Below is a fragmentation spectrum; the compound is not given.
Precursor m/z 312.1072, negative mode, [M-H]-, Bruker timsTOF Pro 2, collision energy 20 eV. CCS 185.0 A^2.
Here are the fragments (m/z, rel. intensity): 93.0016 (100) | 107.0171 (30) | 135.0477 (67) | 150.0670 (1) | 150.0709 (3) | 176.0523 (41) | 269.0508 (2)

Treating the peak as [M-H]- leaves a neutral of 312.1072 + 1.0073 = 313.1145 Da.
Accurate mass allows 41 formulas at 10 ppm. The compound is C15H20FNO3S (-1.0 ppm, 6 rings plus double bonds).
My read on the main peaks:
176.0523 C10H7FNO-, loss of C5H12O2S
135.0477 C5H11O2S-, loss of C10H8FNO
107.0171 C3H7O2S-, loss of C12H12FNO
93.0016 C2H5O2S-, loss of C13H14FNO
Fragment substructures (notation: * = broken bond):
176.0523 *C(=O)NC1CC1c1cccc(F)c1
135.0477 *C(C)S(=O)(=O)C(C)C
107.0171 *S(=O)(=O)C(C)C
Identification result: N-[2-(3-fluorophenyl)cyclopropyl]-2-(propane-2-sulfonyl)propanamide (C15H20FNO3S) with SMILES CC(C)S(=O)(=O)C(C)C(=O)NC1CC1c1cccc(F)c1.
